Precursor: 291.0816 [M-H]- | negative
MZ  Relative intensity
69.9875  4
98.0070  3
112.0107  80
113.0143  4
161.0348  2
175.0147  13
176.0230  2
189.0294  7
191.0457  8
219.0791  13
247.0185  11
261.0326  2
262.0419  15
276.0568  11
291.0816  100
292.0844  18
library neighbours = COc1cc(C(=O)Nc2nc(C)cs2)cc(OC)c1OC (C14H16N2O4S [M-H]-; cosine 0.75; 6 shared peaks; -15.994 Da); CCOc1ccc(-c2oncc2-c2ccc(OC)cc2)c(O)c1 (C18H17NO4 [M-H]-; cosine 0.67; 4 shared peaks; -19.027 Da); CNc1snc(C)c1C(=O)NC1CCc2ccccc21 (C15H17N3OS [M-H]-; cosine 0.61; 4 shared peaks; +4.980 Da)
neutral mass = 292.0882
formula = C14H16N2O3S
precursor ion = C14H15N2O3S-
neutral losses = CH3 (a methyl radical) to 276.0568
name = 3-ethoxy-4-methoxy-N-(4-methyl-1,3-thiazol-2-yl)benzamide
smiles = CCOc1cc(C(=O)Nc2nc(C)cs2)ccc1OC
instrument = Bruker timsTOF Pro 2
collision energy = 20/40/60 eV combined
ccs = 174.7
